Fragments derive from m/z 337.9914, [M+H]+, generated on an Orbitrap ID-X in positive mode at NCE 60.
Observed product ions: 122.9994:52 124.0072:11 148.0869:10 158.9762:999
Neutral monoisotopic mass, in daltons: 336.9843. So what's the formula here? C14H9Cl2N3OS. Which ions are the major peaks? 158.9762 C7H5Cl2+, 122.9994 C7H4Cl+. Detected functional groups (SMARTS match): thioether; benzene ring; pyridine; aryl chloride. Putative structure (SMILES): O=c1nc(SCc2ccc(Cl)c(Cl)c2)nc2ccccn12.
